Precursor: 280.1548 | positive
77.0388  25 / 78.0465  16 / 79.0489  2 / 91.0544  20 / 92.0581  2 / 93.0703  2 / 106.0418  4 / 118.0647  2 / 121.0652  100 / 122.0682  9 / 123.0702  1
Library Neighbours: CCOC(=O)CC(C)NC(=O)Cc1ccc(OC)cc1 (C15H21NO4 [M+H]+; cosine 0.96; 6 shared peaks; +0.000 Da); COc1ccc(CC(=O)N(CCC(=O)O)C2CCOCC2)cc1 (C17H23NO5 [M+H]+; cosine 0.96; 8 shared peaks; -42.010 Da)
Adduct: [M+H]+
Neutral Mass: 279.1471
Formula: C15H21NO4
Precursor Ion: C15H22NO4+
Fragments: 121.0652 C8H9O+, 106.0418 C7H6O+, 91.0544 C7H7+, 78.0465 C6H6+, 77.0388 C6H5+
Rdbe: 6
Smiles: COc1ccc(CC(=O)NCCC(=O)OC(C)C)cc1
Instrument: Bruker timsTOF Pro 2
Collision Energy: 60 eV
Ccs: 170.4
